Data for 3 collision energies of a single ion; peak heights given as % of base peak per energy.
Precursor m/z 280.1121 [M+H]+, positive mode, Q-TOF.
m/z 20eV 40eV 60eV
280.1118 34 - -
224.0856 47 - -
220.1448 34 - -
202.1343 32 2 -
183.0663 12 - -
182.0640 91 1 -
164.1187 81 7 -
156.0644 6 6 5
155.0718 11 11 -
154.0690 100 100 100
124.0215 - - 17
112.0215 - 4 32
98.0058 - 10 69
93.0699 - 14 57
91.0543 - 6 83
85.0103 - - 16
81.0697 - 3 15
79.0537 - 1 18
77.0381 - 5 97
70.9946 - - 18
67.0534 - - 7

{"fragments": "224.0856 C10H14N3OS+; 182.0640 C9H12NOS+; 154.0690 C8H12NS+; 124.0215 C6H6NS+; 112.0215 C5H6NS+; 98.0058 C4H4NS+", "formula": "C13H17N3O2S", "smiles": "CCc1nc(Cn2c3c(sc2=O)CCCCC3)no1"}
